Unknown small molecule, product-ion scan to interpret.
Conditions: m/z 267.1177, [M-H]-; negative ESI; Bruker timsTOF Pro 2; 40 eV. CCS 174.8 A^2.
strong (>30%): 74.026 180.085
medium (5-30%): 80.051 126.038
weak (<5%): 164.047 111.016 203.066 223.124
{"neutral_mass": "268.1245", "diagnostic_ions": "74.026 = glycinate", "formula": "C13H20N2O2S", "rdbe": "5", "name": "2-{3-[4-(propan-2-yl)-1,3-thiazol-2-yl]piperidin-1-yl}acetic acid", "smiles": "CC(C)c1csc(C2CCCN(CC(=O)O)C2)n1"}
